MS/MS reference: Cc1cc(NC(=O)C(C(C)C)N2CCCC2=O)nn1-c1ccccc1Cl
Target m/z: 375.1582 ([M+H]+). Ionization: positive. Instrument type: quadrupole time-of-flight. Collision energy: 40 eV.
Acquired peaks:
strong (>30%): 140.1078 [C8H14NO+]
medium (5-30%): 86.0613 [C4H8NO+] 329.1538 [C18H22ClN4+]
weak (<5%): 98.0611 [C5H8NO+]
